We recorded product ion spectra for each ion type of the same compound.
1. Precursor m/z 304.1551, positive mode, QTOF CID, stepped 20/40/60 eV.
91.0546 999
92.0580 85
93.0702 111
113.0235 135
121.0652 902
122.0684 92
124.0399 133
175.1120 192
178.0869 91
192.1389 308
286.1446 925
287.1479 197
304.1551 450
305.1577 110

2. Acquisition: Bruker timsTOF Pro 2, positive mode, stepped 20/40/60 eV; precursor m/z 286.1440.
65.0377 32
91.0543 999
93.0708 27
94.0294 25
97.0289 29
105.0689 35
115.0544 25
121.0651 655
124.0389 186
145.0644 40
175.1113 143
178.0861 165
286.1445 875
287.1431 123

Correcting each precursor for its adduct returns 303.1478 from 304.1551 as [M+H]+, 303.1473 from 286.1440 as [M+H-H2O]+.
- So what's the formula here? C17H21NO4
- Fragmentation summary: from the [M+H-H2O]+ precursor, 178.0861 C10H12NO2+, 175.1113 C12H15O+, 124.0389 C6H6NO2+, 121.0651 C8H9O+, 91.0543 C7H7+
- 2D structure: COc1ccccc1CC1CCCN1C(=O)C1CC1C(=O)O
